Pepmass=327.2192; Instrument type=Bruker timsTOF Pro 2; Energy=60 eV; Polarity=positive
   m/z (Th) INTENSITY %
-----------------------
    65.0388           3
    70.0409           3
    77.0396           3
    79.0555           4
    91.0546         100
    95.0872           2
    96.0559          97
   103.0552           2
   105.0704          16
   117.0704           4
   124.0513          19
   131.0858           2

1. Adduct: [M+H]+
2. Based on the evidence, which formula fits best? C19H26N4O
3. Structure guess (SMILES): C1CCCCCC1(CNC(=O)CCc1nnc[nH]1)c1ccccc1
